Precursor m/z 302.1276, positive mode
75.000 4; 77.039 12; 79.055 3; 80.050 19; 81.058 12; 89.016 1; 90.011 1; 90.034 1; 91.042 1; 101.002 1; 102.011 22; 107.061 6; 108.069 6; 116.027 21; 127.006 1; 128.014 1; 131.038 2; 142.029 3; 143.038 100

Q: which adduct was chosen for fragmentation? [M+H]+
Monoisotopic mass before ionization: 301.1193
Composition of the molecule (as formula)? C13H20ClN3O3
Label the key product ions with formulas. 143.038 C6H8ClN2+, 108.069 C6H8N2+, 107.061 C6H7N2+, 80.050 C5H6N+, 77.039 C6H5+
What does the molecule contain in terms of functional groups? carboxylic acid, amide, pyrazole, aryl chloride
SMILES: N(C(=O)Cn1nc(C)c(Cl)c1C)C(CC(C)C)C(=O)O
Which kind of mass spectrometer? Bruker timsTOF Pro 2
CE: 60 eV
